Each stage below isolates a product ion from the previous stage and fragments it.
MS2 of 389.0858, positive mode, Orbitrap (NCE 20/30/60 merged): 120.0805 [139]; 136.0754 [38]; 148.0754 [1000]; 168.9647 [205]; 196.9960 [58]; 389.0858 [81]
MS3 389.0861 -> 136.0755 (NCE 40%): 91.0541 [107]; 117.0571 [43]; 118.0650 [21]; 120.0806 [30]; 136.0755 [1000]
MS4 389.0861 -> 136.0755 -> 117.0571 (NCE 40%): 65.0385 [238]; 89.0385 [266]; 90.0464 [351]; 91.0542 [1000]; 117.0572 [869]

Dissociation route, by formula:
C19H22BrN2O2+ -(C11H12BrNO)-> C8H10NO+ -(H3O)-> C8H7N+
{"adduct": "[M+H]+", "formula": "C19H21BrN2O2", "smiles": "CC(C)(C(=O)NCc1cc2c([nH]c1=O)CCC2)c1ccccc1Br"}
